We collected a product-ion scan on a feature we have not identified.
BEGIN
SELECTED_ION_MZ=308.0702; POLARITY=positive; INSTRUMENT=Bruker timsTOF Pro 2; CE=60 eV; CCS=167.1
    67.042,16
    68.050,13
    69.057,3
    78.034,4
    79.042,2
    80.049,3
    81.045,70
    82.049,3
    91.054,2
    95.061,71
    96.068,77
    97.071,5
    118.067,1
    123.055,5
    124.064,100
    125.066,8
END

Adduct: [M+H]+
Formula: C13H13N3O4S
Smiles: Cn1cccc(NS(=O)(=O)c2ccc(C(N)=O)cc2)c1=O
